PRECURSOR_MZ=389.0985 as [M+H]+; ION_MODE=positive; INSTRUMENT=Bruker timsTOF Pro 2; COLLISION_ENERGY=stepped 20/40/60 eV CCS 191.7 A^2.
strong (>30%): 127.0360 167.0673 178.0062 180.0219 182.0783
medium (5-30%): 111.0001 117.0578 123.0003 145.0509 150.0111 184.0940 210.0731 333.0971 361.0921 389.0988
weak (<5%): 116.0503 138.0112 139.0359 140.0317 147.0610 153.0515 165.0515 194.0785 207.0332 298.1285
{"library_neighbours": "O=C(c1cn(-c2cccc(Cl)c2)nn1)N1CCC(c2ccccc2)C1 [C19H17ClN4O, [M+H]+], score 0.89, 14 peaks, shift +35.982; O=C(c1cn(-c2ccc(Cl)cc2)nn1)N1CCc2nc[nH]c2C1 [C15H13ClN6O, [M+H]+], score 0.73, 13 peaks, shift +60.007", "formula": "C19H15ClF2N4O", "precursor_ion": "C19H16ClF2N4O+", "groups": "amide, benzene ring, pyrrolidine, aryl fluoride, aryl chloride", "smiles": "O=C(c1cn(-c2cccc(Cl)c2)nn1)N1CCC(c2c(F)cccc2F)C1"}
